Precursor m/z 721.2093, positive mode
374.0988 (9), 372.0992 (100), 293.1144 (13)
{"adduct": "[2M+Na]+", "formula": "C16H19N3O4S", "precursor_ion": "C32H38N6NaO8S2+", "instrument": "Bruker timsTOF Pro 2", "collision_energy": "40 eV", "ccs": "247.7"}
